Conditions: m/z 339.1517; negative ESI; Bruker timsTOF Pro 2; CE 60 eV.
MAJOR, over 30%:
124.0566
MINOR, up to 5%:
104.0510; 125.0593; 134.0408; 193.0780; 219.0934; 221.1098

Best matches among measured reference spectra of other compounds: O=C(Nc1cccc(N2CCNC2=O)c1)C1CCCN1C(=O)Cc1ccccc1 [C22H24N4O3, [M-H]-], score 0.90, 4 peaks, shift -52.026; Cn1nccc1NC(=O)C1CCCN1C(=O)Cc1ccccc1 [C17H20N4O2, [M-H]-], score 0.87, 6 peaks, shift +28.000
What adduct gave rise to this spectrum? [M-H]-
Proposed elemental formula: C20H21FN2O2
Which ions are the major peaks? 221.1098 C12H14FN2O-; 124.0566 C7H7FN-
Deduced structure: C(C(=O)N1CCCC1C(=O)Nc1cc(F)ccc1C)c1ccccc1
